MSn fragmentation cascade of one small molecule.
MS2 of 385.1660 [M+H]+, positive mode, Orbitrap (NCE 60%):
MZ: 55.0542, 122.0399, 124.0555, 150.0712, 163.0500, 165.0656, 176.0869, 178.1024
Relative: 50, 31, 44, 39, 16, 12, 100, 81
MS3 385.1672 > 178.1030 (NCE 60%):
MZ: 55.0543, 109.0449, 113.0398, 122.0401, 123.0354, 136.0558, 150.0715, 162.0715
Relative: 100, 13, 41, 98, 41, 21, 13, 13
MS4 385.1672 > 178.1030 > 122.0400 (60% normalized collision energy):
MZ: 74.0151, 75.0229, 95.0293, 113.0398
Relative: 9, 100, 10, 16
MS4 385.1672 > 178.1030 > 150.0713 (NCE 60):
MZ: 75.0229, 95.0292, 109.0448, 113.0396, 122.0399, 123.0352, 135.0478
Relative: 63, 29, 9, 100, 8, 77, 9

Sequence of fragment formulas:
C20H22FN4O3+ -(C9H9N3O3)-> C11H13FN+ -(C4H8)-> C7H5FN+
C20H22FN4O3+ -(C9H9N3O3)-> C11H13FN+ -(C2H4)-> C9H9FN+
Suggest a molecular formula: C20H21FN4O3. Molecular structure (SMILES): Cn1c(=O)oc2cc(NC(=O)NCC3CCN(c4ccc(F)cc4)C3)ccc21.
